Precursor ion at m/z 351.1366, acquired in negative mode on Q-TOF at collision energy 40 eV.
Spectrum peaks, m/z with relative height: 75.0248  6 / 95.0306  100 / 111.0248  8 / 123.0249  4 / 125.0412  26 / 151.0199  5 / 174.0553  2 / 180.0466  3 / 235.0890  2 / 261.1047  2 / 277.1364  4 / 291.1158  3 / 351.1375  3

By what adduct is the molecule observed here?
[M-H]-
Precursor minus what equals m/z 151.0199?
C9H16N2O3
State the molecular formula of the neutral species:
C17H21FN2O5
Substructures:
carboxylic acid; amide; methoxy; tertiary amine; benzene ring; piperazine; aryl fluoride
SMILES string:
COc1cccc(F)c1C(=O)N1CCN(C2(C(=O)O)CCOC2)CC1
